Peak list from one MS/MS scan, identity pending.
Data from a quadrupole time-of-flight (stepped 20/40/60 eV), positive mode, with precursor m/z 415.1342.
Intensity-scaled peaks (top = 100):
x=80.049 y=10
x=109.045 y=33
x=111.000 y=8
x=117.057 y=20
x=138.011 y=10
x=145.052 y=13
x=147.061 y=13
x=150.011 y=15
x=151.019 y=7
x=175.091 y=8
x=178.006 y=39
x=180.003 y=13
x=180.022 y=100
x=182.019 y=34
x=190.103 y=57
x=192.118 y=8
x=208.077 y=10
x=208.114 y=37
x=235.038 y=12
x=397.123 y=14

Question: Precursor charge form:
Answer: [M+H]+
Question: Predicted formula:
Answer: C21H20ClFN4O2
Question: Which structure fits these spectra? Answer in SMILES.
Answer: O=C(c1cn(-c2ccc(Cl)cc2)nn1)N1CCC(O)(Cc2cccc(F)c2)CC1
